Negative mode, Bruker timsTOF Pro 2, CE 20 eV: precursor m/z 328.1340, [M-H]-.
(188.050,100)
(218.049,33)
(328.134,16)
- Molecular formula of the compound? C14H23N3O4S
- Proposed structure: CC(C)c1nc(S(=O)(=O)NC2CCCCCC2C(=O)O)c[nH]1
